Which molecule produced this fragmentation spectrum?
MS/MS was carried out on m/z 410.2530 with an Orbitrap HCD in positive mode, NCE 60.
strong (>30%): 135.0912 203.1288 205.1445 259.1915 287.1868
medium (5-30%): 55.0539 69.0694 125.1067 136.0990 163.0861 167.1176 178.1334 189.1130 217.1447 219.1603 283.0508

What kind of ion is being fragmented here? [M+H]+. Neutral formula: C23H31N5O2. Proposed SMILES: COc1ccccc1NC(=O)C1CCN(c2cnc(N3CCCCCC3)nc2)CC1. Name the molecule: 1-[2-(AZEPAN-1-YL)PYRIMIDIN-5-YL]-N-(2-METHOXYPHENYL)PIPERIDINE-4-CARBOXAMIDE.
